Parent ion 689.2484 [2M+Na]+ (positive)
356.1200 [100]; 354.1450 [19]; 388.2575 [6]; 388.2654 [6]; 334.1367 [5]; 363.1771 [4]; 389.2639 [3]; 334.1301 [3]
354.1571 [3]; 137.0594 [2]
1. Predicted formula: C17H17F2N3O2
2. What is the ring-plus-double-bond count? 10
3. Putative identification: 4-(5,8-difluoro-1,2,3,4-tetrahydroquinoline-1-carbonyl)-2,5,6-trimethyl-2,3-dihydropyridazin-3-one
4. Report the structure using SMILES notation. Cc1nn(C)c(=O)c(C(=O)N2CCCc3c(F)ccc(F)c32)c1C
5. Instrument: Bruker timsTOF Pro 2
6. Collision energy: 20/40/60 eV combined
7. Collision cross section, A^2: 254.6
